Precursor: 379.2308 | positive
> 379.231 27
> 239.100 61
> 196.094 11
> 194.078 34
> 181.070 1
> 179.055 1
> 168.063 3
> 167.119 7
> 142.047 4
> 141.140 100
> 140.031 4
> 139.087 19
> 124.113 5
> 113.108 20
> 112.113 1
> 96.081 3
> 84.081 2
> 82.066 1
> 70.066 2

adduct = [M+H]+
formula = C20H28F2N4O
smiles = O=C(NCC1CCN(c2ccc(F)c(F)c2)C1)N1CCC(N2CCCC2)C1
instrument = Bruker timsTOF Pro 2
collision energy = stepped 20/40/60 eV
ccs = 180.5
